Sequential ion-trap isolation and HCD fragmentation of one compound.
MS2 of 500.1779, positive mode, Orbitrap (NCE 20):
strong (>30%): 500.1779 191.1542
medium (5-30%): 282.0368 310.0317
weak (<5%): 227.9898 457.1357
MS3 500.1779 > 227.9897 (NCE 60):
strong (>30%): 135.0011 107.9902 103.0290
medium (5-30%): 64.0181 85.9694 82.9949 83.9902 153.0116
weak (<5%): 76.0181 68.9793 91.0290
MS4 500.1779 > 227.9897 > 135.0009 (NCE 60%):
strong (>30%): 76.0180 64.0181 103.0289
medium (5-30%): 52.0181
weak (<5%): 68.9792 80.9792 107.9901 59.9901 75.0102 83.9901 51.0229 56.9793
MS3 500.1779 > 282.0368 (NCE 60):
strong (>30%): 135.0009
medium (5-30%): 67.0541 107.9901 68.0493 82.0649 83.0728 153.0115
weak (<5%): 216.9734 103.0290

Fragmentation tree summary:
C24H30N5O3S2+ -(C17H24N2O)-> C7H6N3O2S2+ -(CH3NO2S)-> C6H3N2S+
C24H30N5O3S2+ -(C13H18N2O)-> C11H12N3O2S2+
{"adduct": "[M+H]+", "formula": "C24H29N5O3S2", "smiles": "Cc1c(C)cccc1N1CCN(C(=O)C2CCN(S(=O)(=O)c3cccc4nsnc34)CC2)CC1", "name": "4-({4-[4-(2,3-DIMETHYLPHENYL)PIPERAZINE-1-CARBONYL]PIPERIDIN-1-YL}SULFONYL)-2,1,3-BENZOTHIADIAZOLE"}
